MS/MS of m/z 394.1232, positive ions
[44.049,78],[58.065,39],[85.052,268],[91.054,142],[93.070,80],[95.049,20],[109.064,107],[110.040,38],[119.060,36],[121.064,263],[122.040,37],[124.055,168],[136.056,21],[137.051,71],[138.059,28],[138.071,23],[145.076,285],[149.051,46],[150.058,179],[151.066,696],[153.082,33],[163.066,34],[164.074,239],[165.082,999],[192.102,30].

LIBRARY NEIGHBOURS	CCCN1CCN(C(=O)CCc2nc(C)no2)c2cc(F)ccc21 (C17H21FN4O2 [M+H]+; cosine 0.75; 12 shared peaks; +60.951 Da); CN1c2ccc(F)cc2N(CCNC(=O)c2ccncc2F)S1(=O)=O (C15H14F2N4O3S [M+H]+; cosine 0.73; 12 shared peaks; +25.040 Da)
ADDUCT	[M+H]+
NEUTRAL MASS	393.1159
CANDIDATE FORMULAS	C18H20FN3O4S (+0.2 ppm), C13H23F3NO7P (-1.3 ppm), C16H22F2NO6P (+1.6 ppm); 73 CHNOPSFCl formulas within 5 ppm
FORMULA	C18H20FN3O4S
GROUPS	amide; aniline nitrogen; sulfonamide; benzene ring; aryl fluoride
SMILES	Cc1cccc(OCC(=O)NCCN2c3cc(F)ccc3N(C)S2(=O)=O)c1
INSTRUMENT	Orbitrap ID-X
COLLISION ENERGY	NCE 60
